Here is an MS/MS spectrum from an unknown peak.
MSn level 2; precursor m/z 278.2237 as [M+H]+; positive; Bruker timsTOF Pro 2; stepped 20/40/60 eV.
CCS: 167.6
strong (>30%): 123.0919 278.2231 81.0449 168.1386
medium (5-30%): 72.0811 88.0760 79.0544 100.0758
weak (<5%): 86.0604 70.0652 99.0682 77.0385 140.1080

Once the [M+H]+ adduct is accounted for, M = 278.2237 - 1.0073 = 277.2164 Da.
At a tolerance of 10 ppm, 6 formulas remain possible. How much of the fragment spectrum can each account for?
C13H28FN3O2 -0.5 ppm, 16%
C14H32NO2P -2.3 ppm, 16%
C15H32ClNO -3.0 ppm, 11%
C16H27N3O +3.6 ppm, 99%
C13H31N3OS -8.5 ppm, 16%
Best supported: C16H27N3O, mass error +3.6 ppm, RDBE 5.
Interpretation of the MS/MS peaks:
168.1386 C10H18NO+, loss of C6H10N2
123.0919 C7H11N2+, loss of C9H17NO
100.0758 C5H10NO+, loss of C11H18N2
88.0760 C4H10NO+, loss of C12H18N2
81.0449 C4H5N2+, loss of C12H23NO
79.0544 C6H7+, loss of C10H21N3O
72.0811 C4H10N+, loss of C12H18N2O
The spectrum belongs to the C16H27N3O compound C1CCC1C1COCCN(Cc2nccn2C(C)C)C1.
